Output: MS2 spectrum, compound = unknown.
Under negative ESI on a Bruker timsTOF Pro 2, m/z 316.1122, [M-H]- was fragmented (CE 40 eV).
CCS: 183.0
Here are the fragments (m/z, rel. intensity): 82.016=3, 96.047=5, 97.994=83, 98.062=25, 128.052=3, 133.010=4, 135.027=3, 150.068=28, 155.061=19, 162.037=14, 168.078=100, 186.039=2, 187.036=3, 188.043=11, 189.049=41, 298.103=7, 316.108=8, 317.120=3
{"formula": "C16H19N3O2S", "smiles": "C1CCC(O)CN1C(=O)Nc1ncc(Cc2ccccc2)s1", "name": "N-(5-benzyl-1,3-thiazol-2-yl)-3-hydroxypiperidine-1-carboxamide"}
